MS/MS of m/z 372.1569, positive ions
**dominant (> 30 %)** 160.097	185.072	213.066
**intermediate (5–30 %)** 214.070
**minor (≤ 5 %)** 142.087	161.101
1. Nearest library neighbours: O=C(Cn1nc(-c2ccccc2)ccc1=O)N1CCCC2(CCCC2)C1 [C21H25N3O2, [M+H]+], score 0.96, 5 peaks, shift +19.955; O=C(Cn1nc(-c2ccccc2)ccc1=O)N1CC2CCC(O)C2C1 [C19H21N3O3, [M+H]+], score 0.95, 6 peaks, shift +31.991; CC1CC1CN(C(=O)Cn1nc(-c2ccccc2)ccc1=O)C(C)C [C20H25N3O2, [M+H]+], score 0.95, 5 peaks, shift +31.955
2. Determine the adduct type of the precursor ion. [M+H]+
3. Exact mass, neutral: 371.1481
4. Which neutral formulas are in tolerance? C19H21F4NO2 (-3.3 ppm), C10H23F5N5O2P (-3.6 ppm), C19H21N3O5 (+4.0 ppm), C17H27ClN3O2P (-8.9 ppm), C18H27Cl2N3O (-9.4 ppm); 80 CHNOPSFCl formulas within 10 ppm
5. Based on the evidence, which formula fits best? C19H21N3O5
6. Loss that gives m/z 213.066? C7H13NO3
7. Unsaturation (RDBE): 11
8. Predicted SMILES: COC(=O)C1CC(O)CN(C(=O)Cn2nc(-c3ccccc3)ccc2=O)C1
9. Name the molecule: methyl 5-hydroxy-1-[2-(6-oxo-3-phenyl-1,6-dihydropyridazin-1-yl)acetyl]piperidine-3-carboxylate
10. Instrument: Bruker timsTOF Pro 2
11. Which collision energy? 20 eV
12. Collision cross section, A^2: 186.1
